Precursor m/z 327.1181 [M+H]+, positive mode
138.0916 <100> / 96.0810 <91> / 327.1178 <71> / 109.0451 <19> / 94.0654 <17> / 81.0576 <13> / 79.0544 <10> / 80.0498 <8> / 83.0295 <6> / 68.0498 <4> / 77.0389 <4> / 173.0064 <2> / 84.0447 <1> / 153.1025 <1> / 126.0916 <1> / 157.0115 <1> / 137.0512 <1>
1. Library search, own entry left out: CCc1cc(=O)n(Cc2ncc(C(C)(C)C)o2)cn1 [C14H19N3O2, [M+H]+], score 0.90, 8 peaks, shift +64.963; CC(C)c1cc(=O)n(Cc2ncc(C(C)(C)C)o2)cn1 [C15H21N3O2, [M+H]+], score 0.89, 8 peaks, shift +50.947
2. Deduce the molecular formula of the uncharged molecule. C15H19FN2O3S
3. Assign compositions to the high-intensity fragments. 138.0916 C8H12NO+; 109.0451 C7H6F+; 96.0810 C6H10N+; 94.0654 C6H8N+; 81.0576 C5H7N+; 80.0498 C5H6N+; 77.0389 C6H5+
4. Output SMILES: Cc1cc(S(=O)(=O)NCc2ncc(C(C)(C)C)o2)ccc1F
5. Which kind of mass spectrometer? Bruker timsTOF Pro 2
6. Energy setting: stepped 20/40/60 eV
7. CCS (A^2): 180.8
